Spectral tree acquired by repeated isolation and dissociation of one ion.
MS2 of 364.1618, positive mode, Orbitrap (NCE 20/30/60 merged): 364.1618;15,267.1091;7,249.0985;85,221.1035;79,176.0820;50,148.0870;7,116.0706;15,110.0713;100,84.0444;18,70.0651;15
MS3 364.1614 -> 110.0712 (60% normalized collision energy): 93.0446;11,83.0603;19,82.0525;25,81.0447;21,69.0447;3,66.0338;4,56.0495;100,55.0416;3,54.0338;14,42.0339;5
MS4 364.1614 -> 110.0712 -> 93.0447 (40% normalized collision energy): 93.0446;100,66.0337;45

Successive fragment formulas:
C16H22N5O5+ -(C11H14N2O5)-> C5H8N3+ -(H3N)-> C5H5N2+
Adduct	[M+H]+
Formula	C16H21N5O5
Class	Polypeptides
Smiles	O=C1CCC(C(=O)NC(Cc2cnc[nH]2)C(=O)N2CCCC2C(=O)O)N1
Name	Pglu-his-pro
